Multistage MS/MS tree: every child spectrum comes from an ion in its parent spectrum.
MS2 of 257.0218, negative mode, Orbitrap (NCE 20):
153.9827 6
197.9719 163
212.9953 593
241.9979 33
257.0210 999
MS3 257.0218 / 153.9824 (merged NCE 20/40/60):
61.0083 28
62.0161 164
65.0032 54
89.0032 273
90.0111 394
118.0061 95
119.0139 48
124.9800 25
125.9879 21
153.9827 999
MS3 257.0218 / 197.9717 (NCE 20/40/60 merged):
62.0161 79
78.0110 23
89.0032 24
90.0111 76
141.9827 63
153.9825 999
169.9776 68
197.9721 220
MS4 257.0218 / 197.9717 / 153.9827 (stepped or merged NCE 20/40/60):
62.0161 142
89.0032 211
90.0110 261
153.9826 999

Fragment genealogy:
C11H10ClO5-, minus C4H7O3 gives C7H3ClO2-
C11H10ClO5-, minus C3H7O gives C8H3ClO4-, minus CO2 gives C7H3ClO2-
Q: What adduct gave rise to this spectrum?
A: [M-H]-
Q: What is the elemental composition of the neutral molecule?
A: C11H11ClO5
Q: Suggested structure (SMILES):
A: COc1cc2c(c(O)c1Cl)C(=O)OC(C)C2O
Q: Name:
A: 4-hydroxy-6-methoxy-7-chloromellein
